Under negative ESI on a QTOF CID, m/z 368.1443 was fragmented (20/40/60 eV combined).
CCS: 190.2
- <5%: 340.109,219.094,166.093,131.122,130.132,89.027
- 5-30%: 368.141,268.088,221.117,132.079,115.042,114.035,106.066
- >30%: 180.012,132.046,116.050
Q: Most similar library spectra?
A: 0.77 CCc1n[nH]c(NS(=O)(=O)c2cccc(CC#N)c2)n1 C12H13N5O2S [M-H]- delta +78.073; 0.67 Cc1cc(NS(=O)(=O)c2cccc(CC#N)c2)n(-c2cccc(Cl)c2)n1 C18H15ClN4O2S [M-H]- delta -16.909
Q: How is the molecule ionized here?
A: [M-H]-
Q: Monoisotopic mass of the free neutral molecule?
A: 369.1511
Q: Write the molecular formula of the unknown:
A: C20H23N3O2S
Q: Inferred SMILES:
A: c1(C)cc(S(=O)(=O)N2CCC(Nc3cccc(C)c3)CC2)ccc1C#N
